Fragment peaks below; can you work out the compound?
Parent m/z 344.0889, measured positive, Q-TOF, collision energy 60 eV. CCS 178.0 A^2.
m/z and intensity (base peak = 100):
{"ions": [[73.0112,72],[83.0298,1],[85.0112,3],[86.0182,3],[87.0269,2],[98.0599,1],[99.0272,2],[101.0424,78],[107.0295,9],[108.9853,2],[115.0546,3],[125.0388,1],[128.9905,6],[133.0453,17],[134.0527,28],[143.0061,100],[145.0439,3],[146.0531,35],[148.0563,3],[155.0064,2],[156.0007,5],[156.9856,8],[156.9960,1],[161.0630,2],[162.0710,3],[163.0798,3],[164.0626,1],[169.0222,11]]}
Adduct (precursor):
[M+H]+
Proposed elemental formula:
C16H19ClFNO2S
Which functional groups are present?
amide, thioether, benzene ring, aryl fluoride, aryl chloride
Give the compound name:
rac-N-[(2R,3S)-2-(4-chloro-3-fluorophenyl)oxolan-3-yl]-1-(methylsulfanyl)cyclobutane-1-carboxamide
Compound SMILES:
CSC1(C(=O)NC2CCOC2c2ccc(Cl)c(F)c2)CCC1
